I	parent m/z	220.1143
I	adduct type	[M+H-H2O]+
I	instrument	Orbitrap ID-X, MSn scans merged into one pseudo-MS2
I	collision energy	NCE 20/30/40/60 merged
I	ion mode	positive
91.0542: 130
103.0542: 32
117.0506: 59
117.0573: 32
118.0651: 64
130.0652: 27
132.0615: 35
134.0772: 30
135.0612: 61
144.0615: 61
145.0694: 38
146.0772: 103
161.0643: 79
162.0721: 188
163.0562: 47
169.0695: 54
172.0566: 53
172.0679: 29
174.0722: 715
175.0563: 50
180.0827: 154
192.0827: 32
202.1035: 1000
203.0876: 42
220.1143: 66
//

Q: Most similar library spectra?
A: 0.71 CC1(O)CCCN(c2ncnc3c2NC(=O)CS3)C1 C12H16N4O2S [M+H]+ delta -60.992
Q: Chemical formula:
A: C11H16BNO4
Q: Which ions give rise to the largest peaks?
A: 202.1035 C11H13BNO2+; 174.0722 C9H9BNO2+; 162.0721 C8H9BNO2+
Q: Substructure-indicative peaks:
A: 91.0542 = benzyl/tropylium
Q: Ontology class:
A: Phenol ethers
Q: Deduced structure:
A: NCC1OB(O)c2c(OCCCO)cccc21
Q: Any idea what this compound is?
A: Epetraborole
